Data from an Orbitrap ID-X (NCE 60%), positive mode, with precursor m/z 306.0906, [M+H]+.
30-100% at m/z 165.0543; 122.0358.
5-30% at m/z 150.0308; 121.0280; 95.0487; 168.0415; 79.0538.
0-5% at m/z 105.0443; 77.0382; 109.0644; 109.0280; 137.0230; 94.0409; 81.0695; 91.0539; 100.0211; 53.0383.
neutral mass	305.0834
precursor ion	C14H16N3O3S+
diagnostic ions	77.0382 = phenyl
formula	C14H15N3O3S
rdbe	9
smiles	COc1cccc(C(=O)Nc2nnc(C3CC3)s2)c1OC
